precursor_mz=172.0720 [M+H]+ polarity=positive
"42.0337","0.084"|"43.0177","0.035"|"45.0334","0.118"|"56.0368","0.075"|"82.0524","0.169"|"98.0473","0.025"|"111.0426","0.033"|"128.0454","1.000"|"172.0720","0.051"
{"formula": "C6H9N3O3", "class": "Azoles / Imidazoles", "smiles": "Cc1ncc([N+](=O)[O-])n1CCO", "name": "metronidazole", "instrument": "Orbitrap ID-X", "collision_energy": "NCE 30"}
